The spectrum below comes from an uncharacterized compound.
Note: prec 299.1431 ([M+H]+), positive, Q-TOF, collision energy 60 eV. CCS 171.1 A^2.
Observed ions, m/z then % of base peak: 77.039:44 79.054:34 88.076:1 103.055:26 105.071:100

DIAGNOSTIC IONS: 77.039 = phenyl
FORMULA: C14H22N2O3S
GROUPS: secondary amine; sulfonamide; benzene ring; morpholine
NAME: [(2-methylphenyl)methyl][2-(morpholine-4-sulfonyl)ethyl]amine
SMILES: Cc1ccccc1CNCCS(=O)(=O)N1CCOCC1
